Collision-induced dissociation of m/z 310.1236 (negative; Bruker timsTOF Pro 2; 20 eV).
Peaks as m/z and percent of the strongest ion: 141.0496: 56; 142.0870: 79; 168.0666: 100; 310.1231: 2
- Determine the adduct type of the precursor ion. [M-H]-
- MONOISOTOPIC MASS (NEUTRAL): 311.1304
- Empirical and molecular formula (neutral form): C14H21N3O3S
- Annotate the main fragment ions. 168.0666 C8H10NO3-, 142.0870 C7H12NO2-, 141.0496 C6H9N2S-
- Count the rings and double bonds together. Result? 6
- Structure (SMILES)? CC(C)c1cnc(NC(=O)NC2CCC(C(=O)O)CC2)s1
- Identify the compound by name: 4-({[5-(propan-2-yl)-1,3-thiazol-2-yl]carbamoyl}amino)cyclohexane-1-carboxylic acid
